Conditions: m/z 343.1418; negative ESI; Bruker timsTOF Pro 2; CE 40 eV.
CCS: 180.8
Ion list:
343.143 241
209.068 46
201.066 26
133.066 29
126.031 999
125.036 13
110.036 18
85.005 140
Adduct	[M-H]-
Formula	C17H20N4O4
Precursor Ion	C17H19N4O4-
Fragments	209.068 C8H9N4O3-, 126.031 C4H4N3O2-
Rdbe	10
Groups	amide; nitro; benzene ring; morpholine; pyrazole
Name	5-methyl-4-(5-methyl-4-nitro-1H-pyrazole-3-carbonyl)-2-(2-methylphenyl)morpholine
Smiles	c1(C)[nH]nc(C(=O)N2CC(c3ccccc3C)OCC2C)c1[N+](=O)[O-]
